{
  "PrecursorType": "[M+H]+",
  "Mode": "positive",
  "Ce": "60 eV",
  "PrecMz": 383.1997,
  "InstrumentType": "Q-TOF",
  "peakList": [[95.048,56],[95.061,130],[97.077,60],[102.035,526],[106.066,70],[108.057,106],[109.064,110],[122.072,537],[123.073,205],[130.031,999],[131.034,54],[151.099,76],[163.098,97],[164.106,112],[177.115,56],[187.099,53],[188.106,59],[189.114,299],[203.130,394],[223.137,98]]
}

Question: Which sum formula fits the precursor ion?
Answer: C20H24FN6O+
Question: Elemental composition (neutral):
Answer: C20H23FN6O
Question: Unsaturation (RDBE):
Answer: 12
Question: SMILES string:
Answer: CN(C)c1nccc(N2CC(F)CC2CN(C)C(=O)c2ccc(C#N)cc2)n1
Question: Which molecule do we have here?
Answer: 4-cyano-N-{[(2S,4S)-1-[2-(dimethylamino)pyrimidin-4-yl]-4-fluoropyrrolidin-2-yl]methyl}-N-methylbenzamide
